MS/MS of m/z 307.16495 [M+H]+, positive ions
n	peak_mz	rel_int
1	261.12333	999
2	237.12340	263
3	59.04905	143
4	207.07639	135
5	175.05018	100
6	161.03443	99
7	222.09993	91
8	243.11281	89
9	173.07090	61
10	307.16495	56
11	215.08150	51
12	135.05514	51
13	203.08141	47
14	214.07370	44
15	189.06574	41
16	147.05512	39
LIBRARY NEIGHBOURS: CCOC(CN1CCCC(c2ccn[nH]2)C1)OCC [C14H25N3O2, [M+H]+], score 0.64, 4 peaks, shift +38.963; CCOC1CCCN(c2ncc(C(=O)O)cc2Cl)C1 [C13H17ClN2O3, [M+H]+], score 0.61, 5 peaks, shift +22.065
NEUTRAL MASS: 306.1580
CANDIDATE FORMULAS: C16H22N2O4 (-0.9 ppm), C10H23N6O3P (+2.4 ppm), C13H23FN2O5 (-4.7 ppm); 13 CHNOPSFCl formulas within 5 ppm
FORMULA: C16H22N2O4
FRAGMENTS: 261.12333 C14H17N2O3+; 237.12340 C12H17N2O3+; 59.04905 C3H7O+
SMILES: CCOC(=O)Nc1ccc2c(c1)N(CC)C(=O)C(C)(C)CO2
INSTRUMENT: Orbitrap ID-X, MSn scans merged into one pseudo-MS2
COLLISION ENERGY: stepped or merged NCE 15/20/30/40/60
